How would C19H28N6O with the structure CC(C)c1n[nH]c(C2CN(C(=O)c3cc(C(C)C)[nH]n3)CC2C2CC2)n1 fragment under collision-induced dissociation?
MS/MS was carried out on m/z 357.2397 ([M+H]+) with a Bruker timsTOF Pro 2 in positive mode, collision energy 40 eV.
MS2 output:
110.097 [2] = C7H12N+
112.088 [5] = C5H10N3+
122.048 [3]
137.072 [100] = C7H9N2O+
150.104 [2] = C8H12N3+
190.135 [2] = C11H16N3+
192.150 [26] = C11H18N3+
204.150 [5] = C12H18N3+
221.177 [33] = C12H21N4+
357.240 [3] = C19H29N6O+
Ion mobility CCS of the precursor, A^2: 193.5
